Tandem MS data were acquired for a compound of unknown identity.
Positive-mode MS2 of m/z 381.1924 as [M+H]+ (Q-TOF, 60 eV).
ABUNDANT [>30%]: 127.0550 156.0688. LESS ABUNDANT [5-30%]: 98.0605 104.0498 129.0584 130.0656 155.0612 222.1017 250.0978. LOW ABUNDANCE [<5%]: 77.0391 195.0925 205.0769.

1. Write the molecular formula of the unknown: C21H24N4O3
2. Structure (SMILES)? COC1CC(C(=O)N2CCCC2)N(C(=O)c2cnnc(-c3ccccc3)c2)C1
